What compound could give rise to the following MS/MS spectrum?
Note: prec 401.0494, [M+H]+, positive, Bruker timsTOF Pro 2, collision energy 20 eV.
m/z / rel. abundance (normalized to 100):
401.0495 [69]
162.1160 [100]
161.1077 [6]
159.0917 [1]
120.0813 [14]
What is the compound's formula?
C17H18Cl2N2O3S
Name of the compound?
1-(3,4-dichloro-2-methoxybenzenesulfonyl)-4-phenylpiperazine
Molecular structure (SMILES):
N1(S(=O)(=O)c2ccc(Cl)c(Cl)c2OC)CCN(c2ccccc2)CC1
